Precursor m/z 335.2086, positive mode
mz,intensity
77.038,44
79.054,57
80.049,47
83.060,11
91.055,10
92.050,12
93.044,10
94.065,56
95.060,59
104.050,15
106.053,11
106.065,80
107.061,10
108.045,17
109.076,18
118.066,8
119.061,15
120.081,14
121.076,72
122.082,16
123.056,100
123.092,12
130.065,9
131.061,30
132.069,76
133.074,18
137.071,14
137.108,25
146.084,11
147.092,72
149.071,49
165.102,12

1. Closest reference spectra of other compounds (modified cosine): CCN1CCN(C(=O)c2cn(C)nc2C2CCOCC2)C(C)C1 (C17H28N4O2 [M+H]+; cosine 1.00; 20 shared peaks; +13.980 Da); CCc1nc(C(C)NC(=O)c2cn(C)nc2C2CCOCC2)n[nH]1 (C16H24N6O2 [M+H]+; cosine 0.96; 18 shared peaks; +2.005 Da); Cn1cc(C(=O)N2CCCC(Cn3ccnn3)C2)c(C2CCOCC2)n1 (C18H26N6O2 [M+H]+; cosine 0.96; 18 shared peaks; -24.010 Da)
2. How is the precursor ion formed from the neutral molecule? [M+H]+
3. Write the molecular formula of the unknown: C17H26N4O3
4. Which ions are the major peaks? 147.092 C9H11N2+, 132.069 C8H8N2+, 123.056 C6H7N2O+, 121.076 C7H9N2+, 106.065 C7H8N+
5. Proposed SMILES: CNC(=O)C1CCCN(C(=O)c2cn(C)nc2C2CCOCC2)C1
6. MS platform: Bruker timsTOF Pro 2
7. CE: 60 eV
8. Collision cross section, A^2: 182.1
